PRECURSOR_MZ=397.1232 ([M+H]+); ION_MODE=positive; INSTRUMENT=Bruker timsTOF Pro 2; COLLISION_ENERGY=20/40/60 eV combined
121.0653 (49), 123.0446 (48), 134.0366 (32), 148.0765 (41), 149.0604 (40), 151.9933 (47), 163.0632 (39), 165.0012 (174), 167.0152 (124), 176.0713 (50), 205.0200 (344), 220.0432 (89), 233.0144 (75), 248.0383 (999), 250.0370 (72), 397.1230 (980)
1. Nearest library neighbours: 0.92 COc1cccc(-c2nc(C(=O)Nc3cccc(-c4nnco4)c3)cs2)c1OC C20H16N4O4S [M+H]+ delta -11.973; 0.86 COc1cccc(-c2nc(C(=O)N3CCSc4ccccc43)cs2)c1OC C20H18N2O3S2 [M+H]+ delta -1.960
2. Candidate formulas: C14H28F3O3PS2 (-2.6 ppm), C21H20N2O4S (+3.9 ppm), C13H26ClFO10 (-9.9 ppm); 184 CHNOPSFCl formulas within 10 ppm
3. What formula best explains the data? C21H20N2O4S
4. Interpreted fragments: 248.0383 C12H10NO3S+; 220.0432 C11H10NO2S+; 205.0200 C10H7NO2S+; 176.0713 C10H10NO2+; 163.0632 C9H9NO2+; 148.0765 C9H10NO+; 123.0446 C7H7O2+; 121.0653 C8H9O+
5. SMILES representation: COc1cccc(-c2nc(C(=O)N3CCc4ccc(O)cc4C3)cs2)c1OC
